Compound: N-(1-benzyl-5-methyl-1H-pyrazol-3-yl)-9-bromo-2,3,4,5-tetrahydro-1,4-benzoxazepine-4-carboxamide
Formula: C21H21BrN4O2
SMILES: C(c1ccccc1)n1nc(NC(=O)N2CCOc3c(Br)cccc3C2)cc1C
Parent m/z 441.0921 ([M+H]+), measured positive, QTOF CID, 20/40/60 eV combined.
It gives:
high (>30%): m/z 91.055	441.093
mid (5-30%): m/z 214.098	228.003	257.140
low (<5%): m/z 133.065	149.084	175.063	184.960
